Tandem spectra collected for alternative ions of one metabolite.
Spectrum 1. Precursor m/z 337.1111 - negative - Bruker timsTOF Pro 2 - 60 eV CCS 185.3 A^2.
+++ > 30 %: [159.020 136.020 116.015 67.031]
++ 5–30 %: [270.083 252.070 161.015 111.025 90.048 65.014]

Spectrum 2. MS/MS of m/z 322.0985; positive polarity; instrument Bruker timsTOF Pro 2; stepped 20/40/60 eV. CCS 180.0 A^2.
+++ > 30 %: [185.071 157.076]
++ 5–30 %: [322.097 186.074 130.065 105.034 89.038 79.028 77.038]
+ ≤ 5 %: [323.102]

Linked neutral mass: 338.1184 from 337.1111 as [M-H]-; 338.1178 from 322.0985 as [M+H-NH3]+
1. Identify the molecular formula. C18H15FN4O2
2. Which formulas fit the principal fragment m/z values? from the [M-H]- precursor, 270.083 C15H11FN2O2-, 161.015 C8H2FN2O-, 159.020 C8H3N2O2-, 136.020 C7H3FNO-, 116.015 C7H2NO-
3. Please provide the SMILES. NC(=O)c1ccc(NC(=O)c2ccc(Cn3cccn3)cc2)cc1F
